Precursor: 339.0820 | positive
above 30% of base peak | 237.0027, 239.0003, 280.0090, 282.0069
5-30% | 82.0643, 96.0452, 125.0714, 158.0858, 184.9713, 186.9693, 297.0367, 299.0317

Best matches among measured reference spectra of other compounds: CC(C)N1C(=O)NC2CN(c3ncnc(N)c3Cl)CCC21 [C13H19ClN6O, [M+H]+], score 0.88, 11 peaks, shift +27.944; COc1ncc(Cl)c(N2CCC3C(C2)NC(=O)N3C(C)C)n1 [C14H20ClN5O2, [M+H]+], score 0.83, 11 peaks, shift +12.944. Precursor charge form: [M+H]+. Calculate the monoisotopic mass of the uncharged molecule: 338.0742. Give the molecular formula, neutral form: C14H19BrN4O. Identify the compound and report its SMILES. CC(C)N1C(=O)NC2CN(c3ncccc3Br)CCC21. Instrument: Bruker timsTOF Pro 2. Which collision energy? 40 eV. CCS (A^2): 163.6.
